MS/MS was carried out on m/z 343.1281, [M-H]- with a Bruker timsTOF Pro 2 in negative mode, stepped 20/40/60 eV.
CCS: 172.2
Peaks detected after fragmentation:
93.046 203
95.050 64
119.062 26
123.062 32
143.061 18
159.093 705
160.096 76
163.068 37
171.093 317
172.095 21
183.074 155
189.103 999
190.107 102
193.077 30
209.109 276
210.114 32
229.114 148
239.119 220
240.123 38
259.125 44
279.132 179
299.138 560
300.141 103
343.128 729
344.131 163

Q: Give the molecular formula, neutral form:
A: C16H19F3N2O3
Q: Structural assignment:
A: O=C(O)c1cccnc1N1CCC(C(F)(F)F)C2(CCOCC2)C1
